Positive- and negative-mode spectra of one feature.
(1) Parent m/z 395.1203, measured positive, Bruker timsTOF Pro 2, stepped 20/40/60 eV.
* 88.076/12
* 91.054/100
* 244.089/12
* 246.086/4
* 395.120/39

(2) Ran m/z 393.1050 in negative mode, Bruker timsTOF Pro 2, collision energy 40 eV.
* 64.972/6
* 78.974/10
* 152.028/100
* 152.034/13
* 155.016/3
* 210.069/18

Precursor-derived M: 394.1130 from 395.1203 as [M+H]+, 394.1123 from 393.1050 as [M-H]-.
Assigned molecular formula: C19H23ClN2O3S. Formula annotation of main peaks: from the [M-H]- precursor, 210.069 C11H13ClNO-; 152.028 C8H7ClN-; 78.974 HNO2S-; 64.972 HO2S-. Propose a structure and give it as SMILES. C(NS(=O)(=O)Cc1ccccc1)C(c1ccccc1Cl)N1CCOCC1.
